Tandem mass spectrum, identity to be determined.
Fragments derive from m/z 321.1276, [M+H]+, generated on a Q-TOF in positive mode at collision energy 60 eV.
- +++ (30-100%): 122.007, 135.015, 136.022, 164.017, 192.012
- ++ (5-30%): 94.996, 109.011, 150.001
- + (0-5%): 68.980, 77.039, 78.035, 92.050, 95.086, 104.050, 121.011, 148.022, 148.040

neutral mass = 320.1195
precursor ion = C16H21N2O3S+
fragments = 192.012 C9H6NO2S+; 136.022 C7H6NS+; 122.007 C6H4NS+
formula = C16H20N2O3S
rdbe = 8
groups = amide, lactam, thioether, benzene ring
smiles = c1cc2c(cc1C(=O)NCC1CCC(C)(C)O1)SCC(=O)N2
